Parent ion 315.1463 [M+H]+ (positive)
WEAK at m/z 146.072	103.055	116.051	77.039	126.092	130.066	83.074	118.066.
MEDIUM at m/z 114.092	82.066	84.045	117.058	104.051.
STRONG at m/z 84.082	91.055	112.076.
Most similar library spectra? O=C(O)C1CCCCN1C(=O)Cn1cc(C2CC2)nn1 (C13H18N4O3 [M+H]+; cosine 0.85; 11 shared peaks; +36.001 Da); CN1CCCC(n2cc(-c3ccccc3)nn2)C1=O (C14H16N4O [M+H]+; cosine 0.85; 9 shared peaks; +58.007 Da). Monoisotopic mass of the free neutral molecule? 314.1379. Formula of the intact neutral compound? C16H18N4O3. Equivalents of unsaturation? 10. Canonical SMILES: O=C(O)C1CCCCN1C(=O)Cn1cc(-c2ccccc2)nn1. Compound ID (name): (2R)-1-[2-(4-phenyl-1H-1,2,3-triazol-1-yl)acetyl]piperidine-2-carboxylic acid. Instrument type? Bruker timsTOF Pro 2. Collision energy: 60 eV.
